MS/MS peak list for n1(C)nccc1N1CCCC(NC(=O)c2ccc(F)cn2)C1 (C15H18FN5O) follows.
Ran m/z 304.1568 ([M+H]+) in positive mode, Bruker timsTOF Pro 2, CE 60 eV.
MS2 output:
# Mass  Rel. Int.
95.061  21
96.025  100
96.058  23
108.057  64
110.072  47
134.073  31
136.087  20
148.088  40
